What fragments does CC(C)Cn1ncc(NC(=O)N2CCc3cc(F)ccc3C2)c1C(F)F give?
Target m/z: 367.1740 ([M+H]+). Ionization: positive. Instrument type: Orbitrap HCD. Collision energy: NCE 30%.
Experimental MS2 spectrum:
mz & Intensity & label \\
135.060 & 1.00 & C9H8F+ \\
327.162 & 0.96 & C18H20FN4O+ \\
178.066 & 0.52 & C10H9FNO+ \\
347.168 & 0.51 & C18H21F2N4O+ \\
193.109 & 0.51 & C9H13N4O+ \\
271.100 & 0.34 & C14H12FN4O+ \\
160.032 & 0.30 & C5H4F2N3O+ \\
150.071 & 0.24 & C9H9FN+ \\
291.106 & 0.23 & C14H13F2N4O+ \\
216.095 & 0.22 & C9H12F2N3O+ \\
152.087 & 0.21 & C9H11FN+ \\
57.070 & 0.19 & C4H9+ \\
